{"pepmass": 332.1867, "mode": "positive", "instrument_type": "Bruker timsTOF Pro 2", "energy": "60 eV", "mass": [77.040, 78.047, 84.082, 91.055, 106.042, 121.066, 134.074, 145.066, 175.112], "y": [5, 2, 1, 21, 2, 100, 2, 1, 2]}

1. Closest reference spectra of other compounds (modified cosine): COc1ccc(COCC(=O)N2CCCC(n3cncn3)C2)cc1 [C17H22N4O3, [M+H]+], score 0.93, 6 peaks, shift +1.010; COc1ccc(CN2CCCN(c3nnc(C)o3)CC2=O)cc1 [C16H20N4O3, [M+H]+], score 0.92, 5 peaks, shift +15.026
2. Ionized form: [M+H]+
3. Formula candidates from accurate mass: C14H28F3NO2S (+0.4 ppm), C19H25NO4 (+3.2 ppm), C14H26ClN5O2 (+5.8 ppm); 27 CHNOPSFCl formulas within 10 ppm
4. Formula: C19H25NO4
5. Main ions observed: 121.066 C8H9O+, 91.055 C7H7+, 77.040 C6H5+
6. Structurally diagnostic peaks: 77.040 = phenyl
7. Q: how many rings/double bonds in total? 8
8. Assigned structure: COc1cccc(C2(C(=O)N3CCC(C)(C(=O)O)C3)CCCC2)c1
9. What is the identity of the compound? 1-[1-(3-methoxyphenyl)cyclopentanecarbonyl]-3-methylpyrrolidine-3-carboxylic acid
